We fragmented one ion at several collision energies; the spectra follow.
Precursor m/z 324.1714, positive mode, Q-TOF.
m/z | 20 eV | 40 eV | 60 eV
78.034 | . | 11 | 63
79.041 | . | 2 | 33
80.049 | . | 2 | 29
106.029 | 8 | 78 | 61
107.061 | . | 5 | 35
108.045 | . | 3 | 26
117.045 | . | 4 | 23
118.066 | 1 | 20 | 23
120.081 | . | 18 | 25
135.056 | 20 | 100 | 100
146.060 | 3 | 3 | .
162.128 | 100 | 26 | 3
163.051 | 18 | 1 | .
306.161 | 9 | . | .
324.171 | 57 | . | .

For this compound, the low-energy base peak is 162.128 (C11H16N+) and the high-energy base peak is 135.056 (C7H7N2O+).
Ion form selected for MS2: [M+H]+. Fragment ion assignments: 163.051 C8H7N2O2+, 162.128 C11H16N+, 135.056 C7H7N2O+, 120.081 C8H10N+, 118.066 C8H8N+, 117.045 C7H5N2+, 108.045 C6H6NO+, 107.061 C6H7N2+. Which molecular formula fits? C19H21N3O2. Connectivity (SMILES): C1CCC(C)c2ccccc2N1C(=O)CNC(=O)c1cccnc1.
